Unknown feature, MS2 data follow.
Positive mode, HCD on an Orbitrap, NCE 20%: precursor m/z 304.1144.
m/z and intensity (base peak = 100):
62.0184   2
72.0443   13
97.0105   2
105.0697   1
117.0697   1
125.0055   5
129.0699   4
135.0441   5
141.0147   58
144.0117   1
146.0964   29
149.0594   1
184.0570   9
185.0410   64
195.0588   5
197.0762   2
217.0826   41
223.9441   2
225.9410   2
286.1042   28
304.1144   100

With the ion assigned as [M+H]+, the free molecule has mass 304.1144 - 1.0073 = 303.1071.
Of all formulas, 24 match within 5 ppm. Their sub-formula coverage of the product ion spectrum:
C17H15F2NO2 +0.1 ppm, 93%
C12H21N3O2S2 -1.3 ppm, 96%
C11H17N3O7 +1.6 ppm, 92%
Fragment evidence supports C17H15F2NO2 and C12H21N3O2S2 equally; accepted formula C17H15F2NO2 at +0.1 ppm with RDBE 10.
Peak-by-peak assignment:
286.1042 C17H14F2NO+, loss of water (H2O)
185.0410 C9H7F2O2+, loss of C8H9N
184.0570 C9H8F2NO+, loss of C8H8O
146.0964 C10H12N+, loss of C7H4F2O2
141.0147 C7H3F2O+, loss of C10H13NO
129.0699 C10H9+, loss of C7H7F2NO2
72.0443 C3H6NO+, loss of C14H10F2O
Proposed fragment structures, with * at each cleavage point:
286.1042 *CCN(CC(*)c1ccccc1)C(=O)c1c(F)cccc1F
141.0147 *C(=O)c1c(F)cccc1F
Answer: C17H15F2NO2, O=C(c1c(F)cccc1F)N1CCOC(c2ccccc2)C1
